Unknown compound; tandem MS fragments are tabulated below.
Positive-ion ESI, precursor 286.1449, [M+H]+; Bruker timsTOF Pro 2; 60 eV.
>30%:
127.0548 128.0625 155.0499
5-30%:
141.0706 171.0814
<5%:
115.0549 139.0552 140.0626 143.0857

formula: C17H19NO3
groups: ester; methoxy; secondary amine; benzene ring
smiles: COC(=O)C(NC1CCOC1)c1ccc2ccccc2c1
